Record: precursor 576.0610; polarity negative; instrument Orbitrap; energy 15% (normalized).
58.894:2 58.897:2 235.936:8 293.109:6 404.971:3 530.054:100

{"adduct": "[M+HCOO]-", "formula": "C21H21F3IN3O2", "name": "Cobimetinib", "smiles": "O=C(c1ccc(F)c(F)c1Nc1ccc(I)cc1F)N1CC(O)(C2CCCCN2)C1"}
